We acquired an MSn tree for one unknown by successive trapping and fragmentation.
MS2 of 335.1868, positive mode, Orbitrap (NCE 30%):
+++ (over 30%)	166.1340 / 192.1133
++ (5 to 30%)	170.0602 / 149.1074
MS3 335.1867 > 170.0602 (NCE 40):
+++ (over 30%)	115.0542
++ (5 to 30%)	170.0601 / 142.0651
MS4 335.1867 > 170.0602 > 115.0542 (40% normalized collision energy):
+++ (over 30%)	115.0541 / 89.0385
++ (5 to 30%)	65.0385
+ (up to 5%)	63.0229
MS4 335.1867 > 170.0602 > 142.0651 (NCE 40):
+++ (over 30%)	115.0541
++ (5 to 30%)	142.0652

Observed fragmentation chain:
C20H23N4O+ -(C9H15N3)-> C11H8NO+ -(C2HNO)-> C9H7+
C20H23N4O+ -(C9H15N3)-> C11H8NO+ -(CO)-> C10H8N+
Question: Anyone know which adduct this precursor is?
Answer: [M+H]+
Question: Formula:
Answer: C20H22N4O
Question: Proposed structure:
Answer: O=C(c1ccc(-c2ccccc2)[nH]1)N1CCC(Cc2ncc[nH]2)CC1
